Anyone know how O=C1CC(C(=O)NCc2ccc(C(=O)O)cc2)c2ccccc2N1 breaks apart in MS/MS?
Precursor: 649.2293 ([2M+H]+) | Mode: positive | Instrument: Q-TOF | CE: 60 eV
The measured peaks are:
<Mz>307.1080 146.0614 135.0442 105.0573 128.0519</Mz>
<rel>1000 361 349 51 30</rel>
<ann>"C18H15N2O3+" "C9H8NO+" "C8H7O2+" "C7H7N+" ""</ann>
Collision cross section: 233.1
